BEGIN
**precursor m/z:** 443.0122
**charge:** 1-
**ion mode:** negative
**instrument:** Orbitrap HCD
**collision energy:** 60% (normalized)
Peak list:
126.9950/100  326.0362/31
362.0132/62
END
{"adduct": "[M-H]-", "neutral_mass": "444.0199", "formula": "C22H15Cl3N2O2", "fragments": "362.0132 C21H10Cl2NO-; 126.9950 C6H4ClO-", "smiles": "Cc1cc(C(C#N)c2ccc(Cl)cc2)c(Cl)cc1NC(=O)c1cc(Cl)ccc1O", "name": "ZT-1a"}
